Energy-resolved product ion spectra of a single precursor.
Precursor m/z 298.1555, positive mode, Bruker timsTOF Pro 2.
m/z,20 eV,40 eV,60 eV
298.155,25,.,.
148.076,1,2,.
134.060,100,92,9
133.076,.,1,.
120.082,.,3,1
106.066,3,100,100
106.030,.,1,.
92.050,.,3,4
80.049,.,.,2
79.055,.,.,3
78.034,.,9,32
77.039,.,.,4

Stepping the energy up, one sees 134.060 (C8H8NO+) lose its lead to 106.066 (C7H8N+).
ADDUCT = [M+H]+
FORMULA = C17H19N3O2
SMILES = O=C(CCc1ccccn1)NC1CCOC1c1cccnc1
